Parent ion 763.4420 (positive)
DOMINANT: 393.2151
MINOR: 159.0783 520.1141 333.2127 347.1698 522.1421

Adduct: [2M+Na]+. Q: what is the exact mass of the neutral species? 370.2256. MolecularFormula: C22H30N2O3. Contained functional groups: amide; alcohol; benzene ring; pyrrolidine. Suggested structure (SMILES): O=C(CCC1CCC1)NC1CN(C(=O)c2cccc3c2CCCC3)CC1O. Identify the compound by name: rac-3-cyclobutyl-N-[(3R,4S)-4-hydroxy-1-(5,6,7,8-tetrahydronaphthalene-1-carbonyl)pyrrolidin-3-yl]propanamide. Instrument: Bruker timsTOF Pro 2. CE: stepped 20/40/60 eV. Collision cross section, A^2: 275.3.
